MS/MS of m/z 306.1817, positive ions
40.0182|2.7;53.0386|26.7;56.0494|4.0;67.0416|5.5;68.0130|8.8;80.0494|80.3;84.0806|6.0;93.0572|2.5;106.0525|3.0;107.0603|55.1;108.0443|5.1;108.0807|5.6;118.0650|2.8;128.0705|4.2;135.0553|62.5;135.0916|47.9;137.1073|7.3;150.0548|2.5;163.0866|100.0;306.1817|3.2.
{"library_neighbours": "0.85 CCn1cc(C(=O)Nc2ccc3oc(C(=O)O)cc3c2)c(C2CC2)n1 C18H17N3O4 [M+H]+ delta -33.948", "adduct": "[M+H]+", "neutral_mass": "305.1739", "formula": "C16H23N3O3", "fragments": "163.0866 C9H11N2O+, 135.0916 C8H11N2+, 135.0553 C7H7N2O+, 107.0603 C6H7N2+, 80.0494 C5H6N+", "diagnostic_ions": "84.0806 = tetrahydropyridinium (piperidine type)", "smiles": "CCn1cc(C(=O)N2CCCCC2CC(=O)O)c(C2CC2)n1", "instrument": "Orbitrap ID-X, MSn scans merged into one pseudo-MS2", "collision_energy": "NCE 20/30/40/60 merged"}
